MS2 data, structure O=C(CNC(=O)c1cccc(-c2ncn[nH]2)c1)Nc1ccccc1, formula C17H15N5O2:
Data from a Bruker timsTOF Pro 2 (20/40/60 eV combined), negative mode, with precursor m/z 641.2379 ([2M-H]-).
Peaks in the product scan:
183.0673: 6 C10H7N4-;
199.0621: 3 C10H7N4O-;
201.0783: 2 C10H9N4O-;
227.0580: 15 C11H7N4O2-;
320.1157: 100 C17H14N5O2-
CCS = 251.6
